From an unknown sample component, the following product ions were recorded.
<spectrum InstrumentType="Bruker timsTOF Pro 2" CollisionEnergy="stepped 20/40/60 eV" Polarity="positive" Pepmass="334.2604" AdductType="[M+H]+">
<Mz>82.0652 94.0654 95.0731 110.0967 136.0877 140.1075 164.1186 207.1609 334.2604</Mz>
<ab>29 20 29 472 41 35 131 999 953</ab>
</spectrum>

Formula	C18H31N5O
Groups	amide; tertiary amine; piperidine
Smiles	Cc1nc(C)n(CC2CCCN(CCC(=O)N3CCCCC3)C2)n1
